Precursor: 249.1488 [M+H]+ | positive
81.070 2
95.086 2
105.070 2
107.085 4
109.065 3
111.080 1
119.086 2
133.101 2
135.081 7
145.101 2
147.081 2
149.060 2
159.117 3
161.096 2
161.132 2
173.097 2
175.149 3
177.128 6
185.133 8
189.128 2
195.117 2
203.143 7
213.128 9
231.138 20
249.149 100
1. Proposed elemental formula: C15H20O3
2. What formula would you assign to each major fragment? 231.138 C15H19O2+; 213.128 C15H17O+; 185.133 C14H17+
3. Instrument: Orbitrap ID-X
4. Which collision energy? NCE 20
